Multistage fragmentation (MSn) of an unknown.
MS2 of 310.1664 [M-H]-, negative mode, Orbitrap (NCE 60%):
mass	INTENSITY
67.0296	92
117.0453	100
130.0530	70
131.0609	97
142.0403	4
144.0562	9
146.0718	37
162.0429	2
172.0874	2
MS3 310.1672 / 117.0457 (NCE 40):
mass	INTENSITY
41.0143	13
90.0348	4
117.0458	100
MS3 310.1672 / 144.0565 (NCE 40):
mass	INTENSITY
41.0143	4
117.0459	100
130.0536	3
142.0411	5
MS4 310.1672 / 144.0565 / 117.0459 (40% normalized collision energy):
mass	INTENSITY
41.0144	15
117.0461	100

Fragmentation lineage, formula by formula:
C17H20N5O-, minus C10H15N3O gives C7H5N2-
C17H20N5O-, minus C9H14N2O gives C8H6N3-, minus CHN gives C7H5N2-
Formula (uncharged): C17H21N5O
Tentative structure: OC1CC(Cn2cccn2)CC1NCc1cccc2cn[nH]c12
